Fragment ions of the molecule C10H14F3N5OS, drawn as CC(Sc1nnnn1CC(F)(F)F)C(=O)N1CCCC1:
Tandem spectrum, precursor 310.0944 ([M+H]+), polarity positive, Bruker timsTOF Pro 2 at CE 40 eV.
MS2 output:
|| m/z || height || label ||
|| 70.0654 || 0.29 || C4H8N+ ||
|| 72.0812 || 0.05 || C4H10N+ ||
|| 98.0604 || 0.77 || C5H8NO+ ||
|| 98.0970 || 0.13 || C6H12N+ ||
|| 102.0376 || 1.00 || C4H8NS+ ||
|| 104.0332 || 0.05 ||  ||
|| 126.0923 || 0.04 || C7H12NO+ ||
|| 130.0691 || 0.31 || C6H12NS+ ||
|| 158.0643 || 0.32 ||  ||
|| 160.0612 || 0.02 ||  ||
CCS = 161.6
